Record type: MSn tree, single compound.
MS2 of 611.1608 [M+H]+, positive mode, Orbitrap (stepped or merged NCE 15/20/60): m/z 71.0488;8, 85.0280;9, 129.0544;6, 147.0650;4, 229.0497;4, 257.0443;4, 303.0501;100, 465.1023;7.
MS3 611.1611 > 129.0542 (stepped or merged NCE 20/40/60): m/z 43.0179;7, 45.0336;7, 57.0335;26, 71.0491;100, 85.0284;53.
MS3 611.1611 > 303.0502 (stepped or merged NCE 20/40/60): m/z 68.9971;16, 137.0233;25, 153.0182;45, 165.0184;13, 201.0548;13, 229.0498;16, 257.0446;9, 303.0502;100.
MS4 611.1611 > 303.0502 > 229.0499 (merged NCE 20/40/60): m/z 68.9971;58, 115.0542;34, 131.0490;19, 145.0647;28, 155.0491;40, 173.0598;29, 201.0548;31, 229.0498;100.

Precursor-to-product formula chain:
C27H31O16+ -(C21H22O13)-> C6H9O3+
C27H31O16+ -(C12H20O9)-> C15H11O7+
1. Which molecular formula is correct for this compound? C27H30O16
2. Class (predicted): Flavonoid glycosides
3. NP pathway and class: Shikimates and Phenylpropanoids; Flavonoids
4. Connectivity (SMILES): CC1OC(OCC2OC(Oc3c(-c4ccc(O)c(O)c4)oc4cc(O)cc(O)c4c3=O)C(O)C(O)C2O)C(O)C(O)C1O
5. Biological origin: Hypericum perforatum, Styphnolobium japonicum and 668 more
